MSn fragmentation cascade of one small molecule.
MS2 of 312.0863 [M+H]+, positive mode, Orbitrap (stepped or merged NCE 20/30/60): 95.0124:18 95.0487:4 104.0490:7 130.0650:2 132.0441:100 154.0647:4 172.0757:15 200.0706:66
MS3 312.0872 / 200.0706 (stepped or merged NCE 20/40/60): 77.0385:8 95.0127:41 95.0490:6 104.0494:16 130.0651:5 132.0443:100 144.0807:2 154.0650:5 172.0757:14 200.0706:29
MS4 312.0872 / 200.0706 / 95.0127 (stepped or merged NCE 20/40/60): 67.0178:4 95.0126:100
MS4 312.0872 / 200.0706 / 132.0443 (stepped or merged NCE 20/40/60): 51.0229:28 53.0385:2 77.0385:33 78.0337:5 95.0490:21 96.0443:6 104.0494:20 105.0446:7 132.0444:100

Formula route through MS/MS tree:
C17H14NO5+, minus C5H4O3 gives C12H10NO2+, minus C7H7N gives C5H3O2+
C17H14NO5+, minus C5H4O3 gives C12H10NO2+, minus C4H4O gives C8H6NO+
FORMULA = C17H13NO5
SMILES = O=C(OCc1ccccc1NC(=O)c1ccco1)c1ccco1
NAME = 2-(2-furoylamino)benzyl 2-furoate
